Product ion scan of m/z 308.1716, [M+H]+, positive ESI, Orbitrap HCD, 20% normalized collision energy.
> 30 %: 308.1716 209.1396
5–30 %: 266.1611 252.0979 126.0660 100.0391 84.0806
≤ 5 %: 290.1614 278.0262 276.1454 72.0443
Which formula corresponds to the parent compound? C14H21N5O3
functional_groups: amide, methoxy, aniline nitrogen, piperidine
Which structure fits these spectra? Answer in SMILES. COc1nccnc1NC1CCN(C(=O)CNC(C)=O)CC1
Annotated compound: N-(2-{4-[(3-METHOXYPYRAZIN-2-YL)AMINO]PIPERIDIN-1-YL}-2-OXOETHYL)ACETAMIDE
